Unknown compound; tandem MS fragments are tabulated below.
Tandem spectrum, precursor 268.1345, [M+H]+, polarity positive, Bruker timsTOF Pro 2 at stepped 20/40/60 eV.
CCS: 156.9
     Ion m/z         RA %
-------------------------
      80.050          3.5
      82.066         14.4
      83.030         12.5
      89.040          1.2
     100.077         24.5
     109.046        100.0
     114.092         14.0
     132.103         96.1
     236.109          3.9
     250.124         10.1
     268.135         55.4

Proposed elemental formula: C14H18FNO3. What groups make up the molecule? amide, alcohol, methoxy, benzene ring, pyrrolidine, aryl fluoride. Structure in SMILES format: COC1CC(CO)N(C(=O)Cc2ccccc2F)C1.
